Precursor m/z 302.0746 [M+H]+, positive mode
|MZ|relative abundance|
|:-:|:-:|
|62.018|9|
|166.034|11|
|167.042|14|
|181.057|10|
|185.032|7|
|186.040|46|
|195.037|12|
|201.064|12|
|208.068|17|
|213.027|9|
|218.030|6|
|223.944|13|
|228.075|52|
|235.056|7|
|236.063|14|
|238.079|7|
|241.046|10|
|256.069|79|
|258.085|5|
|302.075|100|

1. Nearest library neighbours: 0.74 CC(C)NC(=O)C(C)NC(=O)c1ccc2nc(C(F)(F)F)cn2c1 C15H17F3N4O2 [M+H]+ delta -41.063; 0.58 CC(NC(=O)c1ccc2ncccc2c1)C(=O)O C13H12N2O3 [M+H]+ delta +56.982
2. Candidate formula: C12H10F3N3O3
3. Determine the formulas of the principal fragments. 256.069 C11H9F3N3O+; 236.063 C11H8F2N3O+; 228.075 C10H9F3N3+; 208.068 C10H8F2N3+; 195.037 C9H5F2N2O+; 186.040 C8H5F3N2+; 167.042 C8H5F2N2+; 166.034 C8H4F2N2+
4. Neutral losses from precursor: CH2O2 (formic acid (or H2O + CO)) to 256.069
5. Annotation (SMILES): CC(NC(=O)c1ccn2cc(C(F)(F)F)nc2c1)C(=O)O
6. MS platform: Orbitrap ID-X
7. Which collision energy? stepped or merged NCE 20/45/60
